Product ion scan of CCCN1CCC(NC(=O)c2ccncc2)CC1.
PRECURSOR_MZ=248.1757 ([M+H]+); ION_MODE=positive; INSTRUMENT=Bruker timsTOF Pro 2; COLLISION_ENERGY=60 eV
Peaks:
{"mass_to_charge": [78.034, 84.081, 106.029, 82.066, 126.128, 98.096, 96.081, 72.081], "rel": [100, 61, 58, 37, 24, 24, 18, 13], "assignment": ["C5H4N+", "C5H10N+", "C6H4NO+", "C5H8N+", "C8H16N+", "C6H12N+", "C6H10N+", "C4H10N+"]}
